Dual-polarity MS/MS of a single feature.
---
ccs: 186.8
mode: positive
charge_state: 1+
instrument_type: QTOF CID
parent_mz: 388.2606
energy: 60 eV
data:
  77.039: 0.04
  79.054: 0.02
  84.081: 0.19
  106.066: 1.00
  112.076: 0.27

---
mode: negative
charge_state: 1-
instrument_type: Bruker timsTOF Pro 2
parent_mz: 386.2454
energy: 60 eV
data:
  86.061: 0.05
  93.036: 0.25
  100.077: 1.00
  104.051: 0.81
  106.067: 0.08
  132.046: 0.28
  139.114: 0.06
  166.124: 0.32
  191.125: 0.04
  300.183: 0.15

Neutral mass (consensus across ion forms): 387.2533 from 388.2606 as [M+H]+, 387.2527 from 386.2454 as [M-H]-
1. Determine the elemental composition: C22H33N3O3
2. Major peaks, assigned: from the [M+H]+ precursor, 112.076 C6H10NO+; 106.066 C7H8N+; 84.081 C5H10N+; 77.039 C6H5+
3. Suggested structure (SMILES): CC(C)(C)C(=O)N1CCC(C(=O)Nc2ccc(CN3CCOCC3)cc2)CC1
